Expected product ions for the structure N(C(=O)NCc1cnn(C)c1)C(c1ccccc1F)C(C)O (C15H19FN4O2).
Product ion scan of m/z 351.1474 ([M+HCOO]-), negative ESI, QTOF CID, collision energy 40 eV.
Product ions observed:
ms2 = {75.0248: 7, 95.0310: (100, "C6H4F-"), 97.0291: 9, 102.0345: (5, "C7H4N-"), 131.0592: 5, 135.0663: 29, 136.0500: (28, "C6H6N3O-"), 149.0597: 6, 150.0361: (11, "C8H5FNO-"), 213.1154: 8}
Ion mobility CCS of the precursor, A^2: 183.5
